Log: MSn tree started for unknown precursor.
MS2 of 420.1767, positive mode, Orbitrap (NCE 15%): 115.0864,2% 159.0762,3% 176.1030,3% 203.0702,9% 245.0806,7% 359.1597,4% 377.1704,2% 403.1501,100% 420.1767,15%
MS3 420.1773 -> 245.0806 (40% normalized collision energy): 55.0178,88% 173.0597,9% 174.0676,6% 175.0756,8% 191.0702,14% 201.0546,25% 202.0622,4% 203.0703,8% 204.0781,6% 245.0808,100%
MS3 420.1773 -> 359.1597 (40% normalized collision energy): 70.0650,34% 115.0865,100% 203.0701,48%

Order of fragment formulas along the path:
C20H26N3O7+ -(C6H13N3O3)-> C14H13O4+
C20H26N3O7+ -(CH3NO2)-> C19H23N2O5+
Q: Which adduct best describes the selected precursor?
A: [M+H]+
Q: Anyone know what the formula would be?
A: C20H25N3O7
Q: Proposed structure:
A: C(=O)(CCc1cc2c(C)cc(=O)oc2cc1OC)NC(CCCNC(N)=O)C(=O)O
Q: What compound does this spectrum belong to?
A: EiM08-08815
